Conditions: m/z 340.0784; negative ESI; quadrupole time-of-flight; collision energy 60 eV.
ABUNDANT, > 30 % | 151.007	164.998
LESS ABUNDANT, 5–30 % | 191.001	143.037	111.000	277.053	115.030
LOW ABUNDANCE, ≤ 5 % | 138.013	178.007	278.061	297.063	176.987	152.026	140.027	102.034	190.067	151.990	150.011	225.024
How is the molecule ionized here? [M-H]-. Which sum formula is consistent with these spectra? C14H14ClF2N5O. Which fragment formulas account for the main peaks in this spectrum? 111.000 C6H4Cl-. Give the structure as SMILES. O=C(CC1CCC(F)(F)C1)Nc1ccc(Cl)cc1-c1nnn[nH]1.
